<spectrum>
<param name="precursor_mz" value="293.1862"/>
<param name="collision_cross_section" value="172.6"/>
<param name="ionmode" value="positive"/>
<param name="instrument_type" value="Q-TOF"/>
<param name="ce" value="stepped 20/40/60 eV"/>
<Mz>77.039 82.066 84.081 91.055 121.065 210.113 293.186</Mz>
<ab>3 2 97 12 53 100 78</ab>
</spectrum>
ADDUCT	[M+H]+
FORMULA	C16H24N2O3
SMILES	COc1cccc(CN(C)C(=O)COC2CCNCC2)c1
